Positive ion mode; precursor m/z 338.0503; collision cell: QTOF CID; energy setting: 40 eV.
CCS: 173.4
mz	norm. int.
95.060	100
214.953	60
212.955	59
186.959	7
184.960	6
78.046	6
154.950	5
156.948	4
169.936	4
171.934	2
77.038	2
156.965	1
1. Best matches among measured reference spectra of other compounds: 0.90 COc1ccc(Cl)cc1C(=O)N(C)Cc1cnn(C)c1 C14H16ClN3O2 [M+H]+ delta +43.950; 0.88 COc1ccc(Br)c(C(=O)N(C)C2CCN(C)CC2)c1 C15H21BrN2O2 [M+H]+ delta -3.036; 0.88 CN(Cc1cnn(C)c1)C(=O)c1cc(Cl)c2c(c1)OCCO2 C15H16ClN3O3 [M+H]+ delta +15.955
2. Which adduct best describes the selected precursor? [M+H]+
3. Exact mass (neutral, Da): 337.0426
4. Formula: C14H16BrN3O2
5. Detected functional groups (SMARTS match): amide, methoxy, benzene ring, imidazole, aryl bromide
6. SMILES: COc1ccc(C(=O)N(C)Cc2nccn2C)cc1Br
